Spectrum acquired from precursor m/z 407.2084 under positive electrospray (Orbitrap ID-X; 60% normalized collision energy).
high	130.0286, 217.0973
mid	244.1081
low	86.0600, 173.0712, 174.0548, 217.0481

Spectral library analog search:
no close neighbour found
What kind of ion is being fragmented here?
[M+H]+
What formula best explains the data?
C23H26N4O3
Q: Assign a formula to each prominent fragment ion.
244.1081 C13H14N3O2+, 130.0286 C8H4NO+
How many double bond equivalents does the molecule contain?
13
What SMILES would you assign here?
c12ccccc1c(N1CCOCC1)nn(CC(=O)Nc1c(C)cccc1CC)c2=O
What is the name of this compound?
N-(2-ETHYL-6-METHYLPHENYL)-2-[4-(MORPHOLIN-4-YL)-1-OXO-1,2-DIHYDROPHTHALAZIN-2-YL]ACETAMIDE
